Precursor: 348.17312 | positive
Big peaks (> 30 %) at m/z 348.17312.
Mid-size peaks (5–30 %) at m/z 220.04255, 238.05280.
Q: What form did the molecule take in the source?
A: [M+H]+
Q: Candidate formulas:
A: C15H23F2N3O4 (+0.5 ppm), C18H25N3O2S (-2.6 ppm), C16H19F2N7 (-3.3 ppm), C26H21N (-4.5 ppm); 27 CHNOPSFCl formulas within 5 ppm
Q: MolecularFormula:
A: C18H25N3O2S
Q: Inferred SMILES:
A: CCn1ccc2sc(C)c(C(=O)N3CCN(C(C)C)CC3)c2c1=O
Q: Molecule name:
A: 5-ETHYL-2-METHYL-3-[4-(PROPAN-2-YL)PIPERAZINE-1-CARBONYL]-4H,5H-THIENO[3,2-C]PYRIDIN-4-ONE
Q: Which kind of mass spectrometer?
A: Orbitrap ID-X
Q: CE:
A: NCE 20%
